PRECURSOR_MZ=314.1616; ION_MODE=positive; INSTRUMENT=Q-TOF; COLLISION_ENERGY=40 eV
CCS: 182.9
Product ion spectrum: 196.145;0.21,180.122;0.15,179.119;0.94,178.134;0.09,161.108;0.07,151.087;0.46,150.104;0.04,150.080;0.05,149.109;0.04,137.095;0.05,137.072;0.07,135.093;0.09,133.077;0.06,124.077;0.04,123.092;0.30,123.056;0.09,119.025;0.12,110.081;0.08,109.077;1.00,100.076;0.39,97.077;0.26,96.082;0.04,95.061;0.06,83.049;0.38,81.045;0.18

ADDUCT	[M+H]+
FORMULA	C16H19N5O2
NAME	4-cyano-N-[(2R,3S)-2-(1-ethyl-1H-pyrazol-4-yl)oxan-3-yl]-1H-pyrrole-2-carboxamide
SMILES	CCn1cc(C2OCCCC2NC(=O)c2cc(C#N)c[nH]2)cn1
